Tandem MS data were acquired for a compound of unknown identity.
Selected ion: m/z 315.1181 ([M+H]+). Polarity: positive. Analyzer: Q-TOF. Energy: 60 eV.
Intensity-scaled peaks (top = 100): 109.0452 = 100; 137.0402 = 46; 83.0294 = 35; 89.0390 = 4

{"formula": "C14H19FN2O3S", "smiles": "Cc1ccc(F)c(C(=O)N2CCN(S(C)(=O)=O)C(C)C2)c1"}
